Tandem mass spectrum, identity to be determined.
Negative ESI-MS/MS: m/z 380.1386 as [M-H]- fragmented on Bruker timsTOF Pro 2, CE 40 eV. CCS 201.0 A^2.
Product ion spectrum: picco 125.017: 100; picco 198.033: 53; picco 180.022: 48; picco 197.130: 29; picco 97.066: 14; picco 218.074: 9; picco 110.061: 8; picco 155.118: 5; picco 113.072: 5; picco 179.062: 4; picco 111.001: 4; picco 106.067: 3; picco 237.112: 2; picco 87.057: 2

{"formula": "C18H24ClN3O4", "smiles": "CN(C)C(=O)N1CCC(C(=O)N(CC(=O)O)Cc2ccc(Cl)cc2)CC1", "name": "2-{N-[(4-chlorophenyl)methyl]-1-[1-(dimethylcarbamoyl)piperidin-4-yl]formamido}acetic acid"}
